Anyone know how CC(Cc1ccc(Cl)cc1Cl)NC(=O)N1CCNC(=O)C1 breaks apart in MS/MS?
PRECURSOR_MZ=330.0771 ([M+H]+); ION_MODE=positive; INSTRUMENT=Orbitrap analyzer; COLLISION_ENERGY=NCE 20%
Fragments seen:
strong (>30%): 73.0759 [C3H9N2+] 144.0767 [C5H10N3O2+] 101.0708 [C4H9N2O+] 99.0551 [C4H7N2O+]
medium (5-30%): 158.9763 [C7H5Cl2+] 187.0077 [C9H9Cl2+] 44.0494 [C2H6N+] 330.0775 [C14H18Cl2N3O2+] 127.0501 [C5H7N2O2+]
weak (<5%): 83.0490 116.0817 [C4H10N3O+]
